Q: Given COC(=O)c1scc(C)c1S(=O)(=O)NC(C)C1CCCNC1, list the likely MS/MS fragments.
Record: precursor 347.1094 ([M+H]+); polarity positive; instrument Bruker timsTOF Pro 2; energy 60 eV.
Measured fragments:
LOW [up to 5%] at m/z 79.0543 [C6H7+], 97.0111 [C5H5S+], 97.0890 [C6H11N+], 185.9682 [C6H4NO2S2+], 215.9773 [C7H6NO3S2+].
MID [5 to 30%] at m/z 68.0496 [C4H6N+], 70.0656 [C4H8N+], 95.0861 [C7H11+], 96.0814 [C6H10N+], 110.0961 [C7H12N+], 123.9974 [C6H4OS+], 155.0171 [C7H7O2S+], 203.9785 [C6H6NO3S2+], 218.9788 [C7H7O4S2+].
HIGH [over 30%] at m/z 82.0656 [C5H8N+], 83.0735 [C5H9N+], 84.0815 [C5H10N+], 111.9982 [C5H4OS+], 112.1123 [C7H14N+], 139.9931 [C6H4O2S+].
